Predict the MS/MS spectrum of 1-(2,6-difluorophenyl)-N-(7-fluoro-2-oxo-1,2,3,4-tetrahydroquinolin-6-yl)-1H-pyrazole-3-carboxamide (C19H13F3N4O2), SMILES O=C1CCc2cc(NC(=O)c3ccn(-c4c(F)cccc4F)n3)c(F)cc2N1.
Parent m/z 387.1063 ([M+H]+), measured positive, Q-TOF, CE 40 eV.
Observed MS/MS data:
MZ INTENSITY annotation
165.0468 4
179.0423 4
181.0579 12
189.0466 2
207.0371 100
207.0567 35 C10H8FN2O2+
325.0903 4
367.1012 2 C19H13F2N4O2+
369.0971 7 C19H12F3N4O+
387.1082 26 C19H14F3N4O2+
